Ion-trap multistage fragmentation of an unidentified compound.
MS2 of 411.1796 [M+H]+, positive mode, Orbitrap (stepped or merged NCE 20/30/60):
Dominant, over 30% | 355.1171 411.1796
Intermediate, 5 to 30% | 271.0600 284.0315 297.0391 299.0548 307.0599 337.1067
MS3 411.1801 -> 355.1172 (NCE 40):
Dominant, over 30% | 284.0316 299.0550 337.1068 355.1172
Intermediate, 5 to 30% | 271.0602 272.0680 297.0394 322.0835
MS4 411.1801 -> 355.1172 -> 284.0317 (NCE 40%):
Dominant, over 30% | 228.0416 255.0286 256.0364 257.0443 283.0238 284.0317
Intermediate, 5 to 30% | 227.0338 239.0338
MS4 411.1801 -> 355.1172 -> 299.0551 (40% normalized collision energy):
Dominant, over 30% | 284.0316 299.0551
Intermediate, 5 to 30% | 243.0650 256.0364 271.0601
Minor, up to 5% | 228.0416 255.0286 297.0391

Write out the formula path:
C24H27O6+ -(C4H8)-> C20H19O6+ -(C5H11)-> C15H8O6+
C24H27O6+ -(C4H8)-> C20H19O6+ -(C4H8)-> C16H11O6+
Which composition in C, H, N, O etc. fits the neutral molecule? C24H26O6
Anyone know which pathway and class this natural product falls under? Shikimates and Phenylpropanoids / Xanthones / Plant xanthones
Which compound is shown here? 1-Isomangostin
Structure, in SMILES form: COc1c(O)cc2oc3cc(O)c4c(c3c(=O)c2c1CC=C(C)C)OC(C)(C)CC4
Family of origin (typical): Clusiaceae
